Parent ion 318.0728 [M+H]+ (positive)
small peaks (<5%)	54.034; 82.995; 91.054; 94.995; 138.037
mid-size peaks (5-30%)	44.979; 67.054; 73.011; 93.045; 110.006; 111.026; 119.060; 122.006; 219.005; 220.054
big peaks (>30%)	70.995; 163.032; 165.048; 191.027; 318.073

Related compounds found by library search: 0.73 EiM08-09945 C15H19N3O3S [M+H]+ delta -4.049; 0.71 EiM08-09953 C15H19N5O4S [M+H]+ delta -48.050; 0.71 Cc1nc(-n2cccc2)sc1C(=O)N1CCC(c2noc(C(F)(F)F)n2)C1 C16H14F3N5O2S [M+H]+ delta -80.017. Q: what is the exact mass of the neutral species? 317.0657. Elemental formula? C15H15N3OS2. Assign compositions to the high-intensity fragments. 220.054 C10H10N3OS+, 219.005 C10H7N2S2+, 191.027 C9H7N2OS+, 165.048 C8H9N2S+, 163.032 C8H7N2S+, 111.026 C6H7S+, 110.006 C5H4NS+, 54.034 C3H4N+. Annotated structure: Cc1nc(-n2cccc2)sc1C(=O)NCCc1ccsc1. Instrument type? Orbitrap ID-X, MSn scans merged into one pseudo-MS2. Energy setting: stepped or merged NCE 20/30/40/45/60.
